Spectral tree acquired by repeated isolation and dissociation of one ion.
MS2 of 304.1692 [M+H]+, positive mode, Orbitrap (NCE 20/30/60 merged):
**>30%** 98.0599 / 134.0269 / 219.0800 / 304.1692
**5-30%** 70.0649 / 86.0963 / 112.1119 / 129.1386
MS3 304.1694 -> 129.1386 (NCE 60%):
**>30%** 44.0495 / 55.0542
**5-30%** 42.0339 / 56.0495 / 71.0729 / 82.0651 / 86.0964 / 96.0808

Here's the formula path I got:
C13H26N3O3S+ -(C6H9NO3S)-> C7H17N2+
Formula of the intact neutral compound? C13H25N3O3S
Candidate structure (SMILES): CC1(C)CN(C)CCN1C(=O)CCN1CCCS1(=O)=O
